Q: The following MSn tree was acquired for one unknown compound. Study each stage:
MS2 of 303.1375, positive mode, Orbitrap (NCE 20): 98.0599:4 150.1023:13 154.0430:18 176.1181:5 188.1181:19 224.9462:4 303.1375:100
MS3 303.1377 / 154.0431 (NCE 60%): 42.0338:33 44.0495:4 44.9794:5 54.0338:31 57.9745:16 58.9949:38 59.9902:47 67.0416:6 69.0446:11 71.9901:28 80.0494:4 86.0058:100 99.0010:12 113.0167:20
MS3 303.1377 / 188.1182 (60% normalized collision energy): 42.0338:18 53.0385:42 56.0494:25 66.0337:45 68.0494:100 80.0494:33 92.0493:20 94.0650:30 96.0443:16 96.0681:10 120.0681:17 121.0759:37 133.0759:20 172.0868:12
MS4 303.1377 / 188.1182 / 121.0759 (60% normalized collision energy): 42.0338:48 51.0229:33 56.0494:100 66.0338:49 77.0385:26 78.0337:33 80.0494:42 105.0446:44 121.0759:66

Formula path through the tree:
C14H19N6S+, minus C8H11N3 gives C6H8N3S+
C14H19N6S+, minus C3H5N3S gives C11H14N3+, minus C4H5N gives C7H9N2+
{"adduct": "[M+H]+", "formula": "C14H18N6S", "smiles": "Cc1cc(NC2CN(c3nnc(C)s3)C2)nc(C2CC2)n1"}
